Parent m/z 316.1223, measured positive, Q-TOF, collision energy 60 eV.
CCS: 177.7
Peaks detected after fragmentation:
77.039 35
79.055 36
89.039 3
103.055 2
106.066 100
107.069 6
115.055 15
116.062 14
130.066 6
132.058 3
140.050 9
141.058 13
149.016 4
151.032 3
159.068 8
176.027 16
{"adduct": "[M+H]+", "formula": "C17H18ClN3O", "smiles": "Cc1cccc(CNC(=O)N2CCc3cc(Cl)ccc3C2)n1"}
